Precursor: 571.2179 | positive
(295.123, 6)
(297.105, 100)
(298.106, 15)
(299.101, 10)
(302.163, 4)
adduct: [2M+Na]+
formula: C15H18N2OS
rdbe: 8
instrument: Bruker timsTOF Pro 2
collision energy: 20 eV
ccs: 242.3
